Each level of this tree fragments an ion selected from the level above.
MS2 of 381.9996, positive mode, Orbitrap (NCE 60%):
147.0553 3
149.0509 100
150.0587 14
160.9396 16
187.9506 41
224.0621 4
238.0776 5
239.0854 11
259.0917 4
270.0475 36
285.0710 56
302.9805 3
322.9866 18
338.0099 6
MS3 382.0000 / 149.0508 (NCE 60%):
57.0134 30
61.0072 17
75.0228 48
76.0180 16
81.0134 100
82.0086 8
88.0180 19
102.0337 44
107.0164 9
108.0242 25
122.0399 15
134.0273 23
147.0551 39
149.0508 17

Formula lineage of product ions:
C15H11BrF2N3O2+, minus C7H5BrFNO2 gives C8H6FN2+
Adduct: [M+H]+
Formula: C15H10BrF2N3O2
Smiles: Cn1cnc2c(F)c(Nc3ccc(Br)cc3F)c(C(=O)O)cc21
